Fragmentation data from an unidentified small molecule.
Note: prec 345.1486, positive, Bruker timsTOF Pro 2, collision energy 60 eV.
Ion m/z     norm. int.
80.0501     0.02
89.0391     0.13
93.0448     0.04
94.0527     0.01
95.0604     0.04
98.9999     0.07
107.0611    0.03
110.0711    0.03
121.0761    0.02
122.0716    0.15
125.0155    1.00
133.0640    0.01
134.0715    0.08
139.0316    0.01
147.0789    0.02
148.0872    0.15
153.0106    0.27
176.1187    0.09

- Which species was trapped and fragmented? [M+H]+
- Which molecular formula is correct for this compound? C18H21ClN4O
- Proposed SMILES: Cc1ccc(N2CCCC(NC(=O)c3cccc(Cl)c3C)C2)nn1
